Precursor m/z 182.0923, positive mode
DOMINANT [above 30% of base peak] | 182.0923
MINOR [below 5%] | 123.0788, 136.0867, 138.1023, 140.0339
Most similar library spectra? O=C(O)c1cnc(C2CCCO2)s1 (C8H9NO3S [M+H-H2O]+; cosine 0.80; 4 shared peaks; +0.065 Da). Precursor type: [M+H]+. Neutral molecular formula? C8H11N3O2. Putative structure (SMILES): O=C(O)CN1CCn2ccnc2C1. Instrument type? Orbitrap ID-X. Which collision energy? NCE 20%.
